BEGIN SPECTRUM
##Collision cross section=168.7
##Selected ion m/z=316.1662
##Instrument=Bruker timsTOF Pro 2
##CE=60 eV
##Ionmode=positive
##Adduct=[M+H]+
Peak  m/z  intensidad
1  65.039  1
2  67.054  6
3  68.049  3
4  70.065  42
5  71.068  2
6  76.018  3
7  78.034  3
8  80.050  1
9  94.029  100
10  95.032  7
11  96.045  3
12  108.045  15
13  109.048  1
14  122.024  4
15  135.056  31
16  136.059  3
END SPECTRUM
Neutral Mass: 315.1583
Precursor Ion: C17H22N3O3+
Fragments: 135.056 C7H7N2O+; 122.024 C6H4NO2+; 108.045 C6H6NO+; 96.045 C5H6NO+; 94.029 C5H4NO+; 76.018 C5H2N+; 70.065 C4H8N+; 67.054 C5H7+
Diagnostic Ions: 70.065 = pyrrolinium (proline/pyrrolidine immonium)
Formula: C17H21N3O3
Rdbe: 9
Groups: amide, pyridine, pyrrolidine
Smiles: CNC(=O)c1cc(OC2CCN(C(=O)C3CC=CC3)C2)ccn1
Name: 4-{[1-(cyclopent-3-ene-1-carbonyl)pyrrolidin-3-yl]oxy}-N-methylpyridine-2-carboxamide
